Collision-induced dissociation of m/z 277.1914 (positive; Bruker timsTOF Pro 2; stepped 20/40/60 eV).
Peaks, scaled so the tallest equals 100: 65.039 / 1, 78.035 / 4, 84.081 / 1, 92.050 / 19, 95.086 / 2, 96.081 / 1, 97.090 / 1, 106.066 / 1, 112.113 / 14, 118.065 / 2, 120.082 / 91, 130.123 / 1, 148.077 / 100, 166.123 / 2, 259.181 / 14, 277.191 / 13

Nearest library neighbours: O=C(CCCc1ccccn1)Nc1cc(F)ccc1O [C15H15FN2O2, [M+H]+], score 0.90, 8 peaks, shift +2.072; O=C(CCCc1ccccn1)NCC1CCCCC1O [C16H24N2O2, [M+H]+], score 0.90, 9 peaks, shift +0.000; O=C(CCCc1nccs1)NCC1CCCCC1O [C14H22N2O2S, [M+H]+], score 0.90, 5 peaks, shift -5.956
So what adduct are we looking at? [M+H]+
Mass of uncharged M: 276.1838
Possible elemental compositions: C16H24N2O2 (+1.3 ppm), C11H25ClN6 (+4.3 ppm), C15H29ClO2 (-5.4 ppm); 7 CHNOPSFCl formulas within 10 ppm
Write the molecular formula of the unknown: C16H24N2O2
Detected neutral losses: H2O (water) to 259.181
Identify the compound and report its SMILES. C(=O)(CCCc1ccccn1)N1CCCC1C(C)(C)O
